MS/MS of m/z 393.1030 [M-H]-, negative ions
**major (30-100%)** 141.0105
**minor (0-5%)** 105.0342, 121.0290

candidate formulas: C18H12F2N8O (+0.2 ppm), C16H21ClF2N2O5 (-1.1 ppm), C13H24ClN6O2PS (-1.2 ppm), C11H27ClN4O5S2 (-2.2 ppm), C19H23ClN2O3S (-3.8 ppm); 86 CHNOPSFCl formulas within 5 ppm
formula: C19H23ClN2O3S
smiles: C(COc1ccc(Cl)cc1C)CC(=O)Nc1sc(C)c(CC)c1C(N)=O
instrument: Orbitrap ID-X, MSn scans merged into one pseudo-MS2
collision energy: NCE 20/30/40/60 merged
